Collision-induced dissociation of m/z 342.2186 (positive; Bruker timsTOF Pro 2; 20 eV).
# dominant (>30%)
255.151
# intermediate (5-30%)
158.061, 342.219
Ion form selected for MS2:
[M+H]+
Neutral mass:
341.2103
Possible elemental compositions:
C10H28FN9OS (-2.4 ppm), C20H27N3O2 (+2.9 ppm), C15H25F2N7 (-7.7 ppm), C25H27N (-8.9 ppm); 28 CHNOPSFCl formulas within 10 ppm
What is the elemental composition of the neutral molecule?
C20H27N3O2
What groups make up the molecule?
tertiary amine; benzene ring; piperidine; morpholine
Top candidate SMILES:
c1ccc(-c2cnc(CN3CCC(CN4CCOCC4)CC3)o2)cc1
